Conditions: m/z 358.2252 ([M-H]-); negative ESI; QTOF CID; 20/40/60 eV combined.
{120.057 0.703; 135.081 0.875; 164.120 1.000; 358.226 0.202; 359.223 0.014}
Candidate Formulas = C19H29N5O2 (+1.0 ppm), C14H30ClN9 (+3.4 ppm), C18H33NO6 (+4.7 ppm), C17H28F3N5 (+7.8 ppm), C16H33N5O2S (-8.4 ppm); 19 CHNOPSFCl formulas within 10 ppm
Formula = C19H29N5O2
Fragments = 164.120 C9H14N3-; 135.081 C9H11O-; 120.057 C6H6N3-
Smiles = CCN(CC)c1ccc(NC(=O)NC2CCN(C(=O)C3CC3)CC2)cn1
